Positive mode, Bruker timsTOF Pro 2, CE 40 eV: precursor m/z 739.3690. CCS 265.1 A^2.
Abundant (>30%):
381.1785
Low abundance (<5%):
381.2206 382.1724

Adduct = [2M+Na]+
Formula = C20H26N2O4
